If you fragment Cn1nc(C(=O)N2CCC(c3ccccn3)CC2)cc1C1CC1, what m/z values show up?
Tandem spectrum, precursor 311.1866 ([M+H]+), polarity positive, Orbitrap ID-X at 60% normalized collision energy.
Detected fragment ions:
42.0337 : 6 C2H4N+; 53.0384 : 8 C4H5+; 80.0492 : 12 C5H6N+; 81.0444 : 2 C4H5N2+; 81.0570 : 5 C5H7N+
146.0960 : 2 C10H12N+; 149.0709 : 100 C8H9N2O+
